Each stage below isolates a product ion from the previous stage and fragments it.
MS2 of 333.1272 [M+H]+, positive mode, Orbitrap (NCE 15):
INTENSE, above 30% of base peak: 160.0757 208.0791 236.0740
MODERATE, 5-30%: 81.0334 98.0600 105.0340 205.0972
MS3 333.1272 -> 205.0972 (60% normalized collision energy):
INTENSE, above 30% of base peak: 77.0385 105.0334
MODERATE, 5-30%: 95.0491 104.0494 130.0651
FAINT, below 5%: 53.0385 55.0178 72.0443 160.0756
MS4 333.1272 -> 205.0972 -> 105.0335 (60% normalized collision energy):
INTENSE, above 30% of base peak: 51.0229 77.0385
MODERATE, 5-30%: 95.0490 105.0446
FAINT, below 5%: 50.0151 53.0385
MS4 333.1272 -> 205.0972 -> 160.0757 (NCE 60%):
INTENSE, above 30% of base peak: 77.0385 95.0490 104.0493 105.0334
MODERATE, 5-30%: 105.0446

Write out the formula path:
C17H21N2O3S+ -(C6H8OS)-> C11H13N2O2+ -(C4H8N2O)-> C7H5O+
C17H21N2O3S+ -(C6H8OS)-> C11H13N2O2+ -(CH3NO)-> C10H10NO+
- Neutral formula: C17H20N2O3S
- Molecular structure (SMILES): CSCCC(NC(=O)c1ccccc1)C(=O)NCc1ccco1
